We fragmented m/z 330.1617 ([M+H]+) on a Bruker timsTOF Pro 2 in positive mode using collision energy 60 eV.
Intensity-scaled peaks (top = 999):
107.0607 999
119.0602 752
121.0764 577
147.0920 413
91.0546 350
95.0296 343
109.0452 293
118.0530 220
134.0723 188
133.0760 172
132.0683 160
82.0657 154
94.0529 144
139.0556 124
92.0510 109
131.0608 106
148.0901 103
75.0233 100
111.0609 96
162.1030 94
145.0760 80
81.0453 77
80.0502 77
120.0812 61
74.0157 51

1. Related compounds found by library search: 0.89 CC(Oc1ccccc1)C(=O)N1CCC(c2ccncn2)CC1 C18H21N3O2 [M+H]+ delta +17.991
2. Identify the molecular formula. C18H20FN3O2
3. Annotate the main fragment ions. 121.0764 C7H9N2+; 119.0602 C7H7N2+; 107.0607 C6H7N2+
4. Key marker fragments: 109.0452 = fluorobenzyl
5. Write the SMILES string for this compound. CC(Oc1ccccc1F)C(=O)N1CCC(c2ccncn2)CC1
